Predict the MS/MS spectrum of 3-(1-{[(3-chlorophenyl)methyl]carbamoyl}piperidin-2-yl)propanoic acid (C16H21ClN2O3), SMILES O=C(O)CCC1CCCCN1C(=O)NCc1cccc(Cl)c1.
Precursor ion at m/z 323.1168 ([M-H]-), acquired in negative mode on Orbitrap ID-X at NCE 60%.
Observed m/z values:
strong (>30%): 156.1024
medium (5-30%): 110.0971 138.0920
weak (<5%): 136.0764
